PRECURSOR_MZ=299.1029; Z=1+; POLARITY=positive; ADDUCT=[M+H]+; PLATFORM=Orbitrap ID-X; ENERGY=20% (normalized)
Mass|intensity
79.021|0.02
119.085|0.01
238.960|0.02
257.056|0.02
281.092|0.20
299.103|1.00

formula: C16H14N2O4
fragments: 281.092 C16H13N2O3+
class: 1-benzopyrans
smiles: CC(C)c1ccc2oc3nc(N)c(C(=O)O)cc3c(=O)c2c1
name: amlexanox
